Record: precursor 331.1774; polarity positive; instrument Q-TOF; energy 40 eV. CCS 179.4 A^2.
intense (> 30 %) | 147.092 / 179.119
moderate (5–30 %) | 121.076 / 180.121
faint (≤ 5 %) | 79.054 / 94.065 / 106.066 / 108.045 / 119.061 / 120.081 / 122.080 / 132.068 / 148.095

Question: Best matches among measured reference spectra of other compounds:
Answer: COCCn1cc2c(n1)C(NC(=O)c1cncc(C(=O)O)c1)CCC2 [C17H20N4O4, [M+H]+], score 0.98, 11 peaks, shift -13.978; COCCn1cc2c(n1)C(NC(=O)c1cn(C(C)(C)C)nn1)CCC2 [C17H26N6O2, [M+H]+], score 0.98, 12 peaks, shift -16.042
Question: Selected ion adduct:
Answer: [M+H]+
Question: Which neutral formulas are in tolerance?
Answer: C17H22N4O3 (+2.8 ppm), C17H30O2S2 (+4.2 ppm), C17H22F4N2 (-5.4 ppm), C12H28F2N4S2 (-6.7 ppm); 37 CHNOPSFCl formulas within 10 ppm
Question: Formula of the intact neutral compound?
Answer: C17H22N4O3
Question: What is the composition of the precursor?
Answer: C17H23N4O3+
Question: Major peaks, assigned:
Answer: 179.119 C10H15N2O+, 147.092 C9H11N2+, 121.076 C7H9N2+, 120.081 C8H10N+, 106.066 C7H8N+, 94.065 C6H8N+
Question: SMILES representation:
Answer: COCCn1cc2c(n1)C(NC(=O)c1cc(OC)ccn1)CCC2
